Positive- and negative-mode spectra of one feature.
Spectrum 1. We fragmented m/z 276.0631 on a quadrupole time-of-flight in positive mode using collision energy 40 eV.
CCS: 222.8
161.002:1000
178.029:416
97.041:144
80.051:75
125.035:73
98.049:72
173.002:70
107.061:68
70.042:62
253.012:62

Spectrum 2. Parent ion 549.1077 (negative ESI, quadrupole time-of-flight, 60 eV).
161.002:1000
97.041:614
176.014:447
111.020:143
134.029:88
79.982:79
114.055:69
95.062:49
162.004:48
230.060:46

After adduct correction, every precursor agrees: 275.0558 from 276.0631 as [M+H]+, 275.0575 from 549.1077 as [2M-H]-.
{"formula": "C9H13N3O5S", "smiles": "Cc1onc(N)c1S(=O)(=O)NC1CC(C(=O)O)C1", "name": "(1r,3r)-3-(3-amino-5-methyl-1,2-oxazole-4-sulfonamido)cyclobutane-1-carboxylic acid"}
